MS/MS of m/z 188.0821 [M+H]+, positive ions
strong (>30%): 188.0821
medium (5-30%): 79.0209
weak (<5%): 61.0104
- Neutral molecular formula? C10H9N3O
- Unsaturation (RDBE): 8
- Which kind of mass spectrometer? Orbitrap ID-X
- Which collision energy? NCE 20%
